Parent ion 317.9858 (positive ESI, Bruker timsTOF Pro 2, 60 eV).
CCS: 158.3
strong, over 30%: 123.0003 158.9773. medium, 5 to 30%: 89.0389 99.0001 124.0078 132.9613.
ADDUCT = [M+H]+
FORMULA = C11H9Cl2N3O2S
NAME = 1-(2,4-dichlorophenyl)-N-(pyrimidin-2-yl)methanesulfonamide
SMILES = O=S(=O)(Cc1ccc(Cl)cc1Cl)Nc1ncccn1
